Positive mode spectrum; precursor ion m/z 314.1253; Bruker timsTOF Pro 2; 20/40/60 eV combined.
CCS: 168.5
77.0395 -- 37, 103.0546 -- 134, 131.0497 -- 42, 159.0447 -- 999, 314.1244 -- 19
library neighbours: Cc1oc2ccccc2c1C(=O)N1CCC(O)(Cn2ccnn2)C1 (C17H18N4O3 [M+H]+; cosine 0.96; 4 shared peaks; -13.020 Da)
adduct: [M+H]+
neutral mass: 313.1175
candidate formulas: C15H15N5O3 (+1.7 ppm), C11H20FNO8 (+2.3 ppm), C14H19NO7 (+6.0 ppm), C9H20ClN5O5 (+8.7 ppm), C12H25ClNO4P (-9.4 ppm); 37 CHNOPSFCl formulas within 10 ppm
formula: C15H15N5O3
diagnostic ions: 77.0395 = phenyl
rdbe: 11
smiles: Cc1oc2ccccc2c1C(=O)N1CCOC(c2nnn[nH]2)C1
